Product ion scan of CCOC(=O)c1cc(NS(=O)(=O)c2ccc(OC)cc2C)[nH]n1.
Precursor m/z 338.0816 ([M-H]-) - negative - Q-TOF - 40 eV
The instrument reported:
# Strong, above 30% of base peak
185.028,121.065
# Medium, 5-30%
106.042,122.037,170.004,225.034
# Weak, below 5%
210.010,96.045,124.040
